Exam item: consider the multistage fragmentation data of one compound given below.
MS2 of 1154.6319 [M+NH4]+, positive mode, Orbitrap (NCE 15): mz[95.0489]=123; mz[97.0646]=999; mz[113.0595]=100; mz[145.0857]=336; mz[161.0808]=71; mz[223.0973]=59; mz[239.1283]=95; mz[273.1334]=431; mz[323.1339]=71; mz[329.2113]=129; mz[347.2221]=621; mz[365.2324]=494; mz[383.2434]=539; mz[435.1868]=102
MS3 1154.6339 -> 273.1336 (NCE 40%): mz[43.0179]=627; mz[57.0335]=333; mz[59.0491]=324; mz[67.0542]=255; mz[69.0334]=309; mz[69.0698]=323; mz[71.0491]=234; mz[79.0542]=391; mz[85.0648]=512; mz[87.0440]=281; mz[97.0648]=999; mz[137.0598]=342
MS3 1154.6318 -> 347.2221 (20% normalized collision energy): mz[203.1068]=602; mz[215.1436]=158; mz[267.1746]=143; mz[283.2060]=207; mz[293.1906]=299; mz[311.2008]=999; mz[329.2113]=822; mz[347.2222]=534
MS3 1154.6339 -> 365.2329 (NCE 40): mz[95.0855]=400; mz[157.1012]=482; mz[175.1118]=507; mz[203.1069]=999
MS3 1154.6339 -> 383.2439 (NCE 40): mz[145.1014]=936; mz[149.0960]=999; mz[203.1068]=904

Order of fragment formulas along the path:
C55H96NO24+ -(C34H65NO20)-> C21H31O4+
C55H96NO24+ -(C34H63NO19)-> C21H33O5+
C55H96NO24+ -(C34H61NO18)-> C21H35O6+
Question: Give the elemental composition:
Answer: C55H92O24
Question: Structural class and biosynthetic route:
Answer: Terpenoids > Steroids
Question: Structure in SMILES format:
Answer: C1C=C2CC(OC3CC(OC)C(OC4CC(OC)C(OC5CC(OC)C(OC6OC(C)C(OC7OC(CO)C(O)C(O)C7O)C(OC)C6O)C(C)O5)C(C)O4)C(C)O3)CCC2(C)C2C(O)C(O)C3(C)C(C(C)O)CCC3(O)C12O
Question: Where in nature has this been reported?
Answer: Hoya carnosa
